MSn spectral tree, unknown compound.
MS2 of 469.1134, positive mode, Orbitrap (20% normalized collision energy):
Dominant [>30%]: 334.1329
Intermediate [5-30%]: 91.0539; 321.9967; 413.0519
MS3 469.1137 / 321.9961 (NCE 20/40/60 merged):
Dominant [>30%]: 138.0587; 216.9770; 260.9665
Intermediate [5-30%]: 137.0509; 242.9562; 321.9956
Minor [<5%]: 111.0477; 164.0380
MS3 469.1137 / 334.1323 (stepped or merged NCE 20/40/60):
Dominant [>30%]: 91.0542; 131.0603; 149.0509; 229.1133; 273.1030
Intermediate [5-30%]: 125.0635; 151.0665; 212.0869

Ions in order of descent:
C21H27BrFN2O4+, minus C11H15 gives C10H12BrFN2O4+
C21H27BrFN2O4+, minus C4H8Br gives C17H19FN2O4+
1. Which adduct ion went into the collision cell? [M+H]+
2. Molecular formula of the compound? C21H26BrFN2O4
3. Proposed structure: CC(C)(C)OC(=O)Nc1cc(Br)c(NCC(O)COCc2ccccc2)cc1F
